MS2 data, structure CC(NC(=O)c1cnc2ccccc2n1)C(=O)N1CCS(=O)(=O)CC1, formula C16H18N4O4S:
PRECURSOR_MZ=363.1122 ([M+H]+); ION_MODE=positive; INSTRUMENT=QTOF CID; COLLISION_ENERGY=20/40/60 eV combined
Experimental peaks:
200.0834 999
130.0484 330
129.0477 274
Collision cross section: 255.6
